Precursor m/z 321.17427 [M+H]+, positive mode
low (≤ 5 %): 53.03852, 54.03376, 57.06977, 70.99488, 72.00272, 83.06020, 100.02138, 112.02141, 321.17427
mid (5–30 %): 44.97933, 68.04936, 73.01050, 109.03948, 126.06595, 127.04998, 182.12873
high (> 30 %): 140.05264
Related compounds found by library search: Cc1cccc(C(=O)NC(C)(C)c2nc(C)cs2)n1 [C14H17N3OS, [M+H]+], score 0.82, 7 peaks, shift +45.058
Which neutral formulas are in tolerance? C16H24N4OS (-0.3 ppm), C10H23F3N4O4 (-0.5 ppm), C11H24F4N4S (+3.8 ppm); 13 CHNOPSFCl formulas within 5 ppm
Identify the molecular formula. C16H24N4OS
Do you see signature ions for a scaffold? 57.06977 = butyl cation
Give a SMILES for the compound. Cc1csc(C(C)(C)NC(=O)c2cc(C)n(C(C)(C)C)n2)n1
Which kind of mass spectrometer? Orbitrap ID-X, MSn scans merged into one pseudo-MS2
Collision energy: merged NCE 15/20/30/40/60
